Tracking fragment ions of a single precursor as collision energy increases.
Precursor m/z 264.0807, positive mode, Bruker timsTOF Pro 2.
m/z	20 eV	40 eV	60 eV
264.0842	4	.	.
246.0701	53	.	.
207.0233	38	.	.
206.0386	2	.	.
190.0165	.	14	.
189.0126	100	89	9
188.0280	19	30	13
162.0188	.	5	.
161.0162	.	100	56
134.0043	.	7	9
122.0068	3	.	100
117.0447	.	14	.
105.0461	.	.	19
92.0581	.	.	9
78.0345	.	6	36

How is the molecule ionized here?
[M+H]+
Composition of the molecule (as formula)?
C12H13N3O2S
What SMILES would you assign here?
CC(CO)NC(=O)c1csc(-c2ccccn2)n1
